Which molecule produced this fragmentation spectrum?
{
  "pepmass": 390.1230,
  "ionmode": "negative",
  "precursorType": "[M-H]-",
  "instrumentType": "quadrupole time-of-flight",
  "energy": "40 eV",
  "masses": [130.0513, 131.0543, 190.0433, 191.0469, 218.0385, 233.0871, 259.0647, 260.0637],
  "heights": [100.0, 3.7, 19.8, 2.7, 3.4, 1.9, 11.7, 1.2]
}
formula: C19H22ClN3O4
name: 4-{2-[1-(3-chloro-4-methylphenyl)-3,5-dimethyl-1H-pyrazol-4-yl]acetyl}morpholine-3-carboxylic acid
smiles: Cc1ccc(-n2nc(C)c(CC(=O)N3CCOCC3C(=O)O)c2C)cc1Cl
